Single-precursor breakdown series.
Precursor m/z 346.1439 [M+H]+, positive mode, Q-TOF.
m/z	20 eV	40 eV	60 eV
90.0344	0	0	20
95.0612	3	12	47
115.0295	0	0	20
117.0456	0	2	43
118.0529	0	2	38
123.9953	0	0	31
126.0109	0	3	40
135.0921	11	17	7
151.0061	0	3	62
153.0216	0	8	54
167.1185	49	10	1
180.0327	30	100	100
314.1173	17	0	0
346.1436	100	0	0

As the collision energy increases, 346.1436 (C17H21ClN5O+) gives way to 180.0327 (C8H7ClN3+) as the dominant ion.
Neutral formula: C17H20ClN5O
Any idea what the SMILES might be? COCC1CN(c2ncc(Cl)c(C)c2C#N)CC1c1cnn(C)c1
